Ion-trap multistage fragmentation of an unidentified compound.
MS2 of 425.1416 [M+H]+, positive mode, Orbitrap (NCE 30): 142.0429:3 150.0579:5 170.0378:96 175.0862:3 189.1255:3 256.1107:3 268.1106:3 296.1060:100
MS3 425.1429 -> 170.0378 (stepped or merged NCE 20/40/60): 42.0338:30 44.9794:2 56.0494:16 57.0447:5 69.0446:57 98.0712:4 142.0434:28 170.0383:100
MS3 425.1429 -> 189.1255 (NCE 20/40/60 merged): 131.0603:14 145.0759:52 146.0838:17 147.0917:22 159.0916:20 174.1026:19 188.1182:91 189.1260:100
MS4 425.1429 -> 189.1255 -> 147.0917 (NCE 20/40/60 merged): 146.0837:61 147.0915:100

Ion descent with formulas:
C17H25N6O3S2+ -(C11H17N3O2S)-> C6H8N3OS+
C17H25N6O3S2+ -(C6H10N3O3S2)-> C11H15N3+ -(C2H4N)-> C9H11N2+
FORMULA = C17H24N6O3S2
SMILES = C(=O)(CSc1nnc(C)n1C)Nc1ccccc1N1CCN(S(C)(=O)=O)CC1
